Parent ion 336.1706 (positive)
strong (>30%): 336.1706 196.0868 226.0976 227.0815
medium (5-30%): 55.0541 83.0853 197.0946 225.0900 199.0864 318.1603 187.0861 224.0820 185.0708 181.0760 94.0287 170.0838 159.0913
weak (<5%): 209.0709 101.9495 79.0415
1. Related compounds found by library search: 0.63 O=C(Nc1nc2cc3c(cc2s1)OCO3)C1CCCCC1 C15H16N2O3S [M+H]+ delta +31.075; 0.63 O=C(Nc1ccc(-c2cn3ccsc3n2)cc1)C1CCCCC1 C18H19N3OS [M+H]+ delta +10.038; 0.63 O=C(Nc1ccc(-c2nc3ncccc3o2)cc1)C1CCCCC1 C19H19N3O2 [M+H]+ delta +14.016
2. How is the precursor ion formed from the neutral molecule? [M+H]+
3. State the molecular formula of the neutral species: C20H21N3O2
4. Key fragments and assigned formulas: 226.0976 C13H12N3O+, 196.0868 C12H10N3+, 55.0541 C4H7+
5. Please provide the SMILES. Cc1c(NC(=O)C2CCCCC2)cccc1-c1nc2ncccc2o1
6. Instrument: Orbitrap ID-X
7. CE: 60% (normalized)
